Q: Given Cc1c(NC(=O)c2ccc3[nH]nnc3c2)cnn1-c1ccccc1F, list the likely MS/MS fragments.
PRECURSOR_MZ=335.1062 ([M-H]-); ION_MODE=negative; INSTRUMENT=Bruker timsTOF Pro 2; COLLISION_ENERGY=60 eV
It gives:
high (30-100%): 90.035 / 117.033 / 118.040 [C6H4N3-]
mid (5-30%): 88.020 / 89.027
low (0-5%): 115.030 / 143.035 [C7H3N4-] / 148.043
